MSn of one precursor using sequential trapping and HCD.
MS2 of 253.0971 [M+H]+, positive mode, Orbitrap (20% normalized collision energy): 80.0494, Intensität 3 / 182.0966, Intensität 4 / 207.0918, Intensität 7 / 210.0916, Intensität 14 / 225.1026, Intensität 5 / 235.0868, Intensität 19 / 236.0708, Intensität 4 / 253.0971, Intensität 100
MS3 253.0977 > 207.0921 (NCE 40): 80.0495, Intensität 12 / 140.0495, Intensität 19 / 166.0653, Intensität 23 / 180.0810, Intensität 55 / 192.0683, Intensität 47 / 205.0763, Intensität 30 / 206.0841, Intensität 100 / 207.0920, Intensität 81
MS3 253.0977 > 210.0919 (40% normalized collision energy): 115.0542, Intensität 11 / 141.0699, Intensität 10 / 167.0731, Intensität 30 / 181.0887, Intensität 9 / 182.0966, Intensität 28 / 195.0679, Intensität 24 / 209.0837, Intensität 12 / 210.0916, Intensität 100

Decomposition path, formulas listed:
C15H13N2O2+ -(CH2O2)-> C14H11N2+
C15H13N2O2+ -(CHNO)-> C14H12NO+
Neutral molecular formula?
C15H12N2O2
Proposed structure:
Cn1cccc1C=C1C(=O)NC(=O)c2ccccc21
